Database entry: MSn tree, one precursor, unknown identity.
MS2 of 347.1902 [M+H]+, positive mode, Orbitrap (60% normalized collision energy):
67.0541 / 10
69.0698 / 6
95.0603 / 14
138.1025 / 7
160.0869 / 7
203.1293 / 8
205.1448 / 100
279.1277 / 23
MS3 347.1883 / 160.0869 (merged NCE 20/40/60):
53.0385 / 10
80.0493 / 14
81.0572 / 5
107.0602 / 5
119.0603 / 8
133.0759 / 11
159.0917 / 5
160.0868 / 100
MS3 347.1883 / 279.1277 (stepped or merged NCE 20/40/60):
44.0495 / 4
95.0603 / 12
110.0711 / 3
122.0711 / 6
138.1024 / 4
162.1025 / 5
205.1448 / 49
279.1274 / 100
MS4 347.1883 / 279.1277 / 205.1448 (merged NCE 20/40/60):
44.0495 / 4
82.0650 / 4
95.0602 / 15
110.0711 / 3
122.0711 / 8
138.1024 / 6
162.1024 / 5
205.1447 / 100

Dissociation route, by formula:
C18H27N4OS+, minus C9H17NOS gives C9H10N3+
C18H27N4OS+, minus C5H8 gives C13H19N4OS+, minus C2H2OS gives C11H17N4+
1. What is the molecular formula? C18H26N4OS
2. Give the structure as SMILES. c1(N2CC3CN(C(=O)CSC4CCCC4)CC3C2)ccc(C)nn1
